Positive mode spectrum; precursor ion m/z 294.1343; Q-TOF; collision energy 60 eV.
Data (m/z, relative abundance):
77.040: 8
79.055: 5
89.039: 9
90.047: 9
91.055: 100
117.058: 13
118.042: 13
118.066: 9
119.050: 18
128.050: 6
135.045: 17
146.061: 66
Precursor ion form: [M+H]+. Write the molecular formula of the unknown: C15H19NO5. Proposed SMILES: O=C(O)CNC(=O)c1ccccc1COC1CCOCC1.
